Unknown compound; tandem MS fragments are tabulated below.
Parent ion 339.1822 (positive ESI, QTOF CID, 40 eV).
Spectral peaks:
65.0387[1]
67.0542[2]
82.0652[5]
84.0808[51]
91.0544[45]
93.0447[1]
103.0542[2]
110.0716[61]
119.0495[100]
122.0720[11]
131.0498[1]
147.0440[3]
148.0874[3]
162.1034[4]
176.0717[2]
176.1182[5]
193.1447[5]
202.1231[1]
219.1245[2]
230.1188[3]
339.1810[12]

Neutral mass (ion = [M+H]+): 339.1822 - 1.0073 = 338.1749 Da.
formula_candidates=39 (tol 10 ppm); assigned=C19H22N4O2; error=+1.9 ppm; rdbe=11
Sub-formulas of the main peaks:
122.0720 C6H8N3+, loss of C13H15NO2
119.0495 C8H7O+, loss of C11H16N4O
110.0716 C5H8N3+, loss of C14H15NO2
91.0544 C7H7+, loss of C12H16N4O2; benzyl/tropylium
84.0808 C5H10N+, loss of C14H13N3O2; tetrahydropyridinium (piperidine type)
Which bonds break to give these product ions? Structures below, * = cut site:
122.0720 *C(*)Nc1ccc(C)nn1
119.0495 *C1Cc2ccccc2O1
110.0716 *Nc1ccc(C)nn1
91.0544 *Cc1ccccc1*
What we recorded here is N-[1-(2,3-dihydro-1-benzofuran-2-carbonyl)piperidin-4-yl]-6-methylpyridazin-3-amine, with formula C19H22N4O2 and SMILES C1CC(Nc2ccc(C)nn2)CCN1C(=O)C1Cc2ccccc2O1.
